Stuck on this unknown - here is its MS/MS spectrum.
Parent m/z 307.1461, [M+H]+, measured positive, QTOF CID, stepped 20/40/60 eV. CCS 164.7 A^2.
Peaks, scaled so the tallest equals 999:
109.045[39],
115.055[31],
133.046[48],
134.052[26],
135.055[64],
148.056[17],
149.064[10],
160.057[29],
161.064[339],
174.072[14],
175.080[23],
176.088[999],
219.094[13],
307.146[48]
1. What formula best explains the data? C16H19FN2O3
2. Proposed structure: Cn1cc(CCNC(=O)C2(O)CCOC2)c2ccc(F)cc21
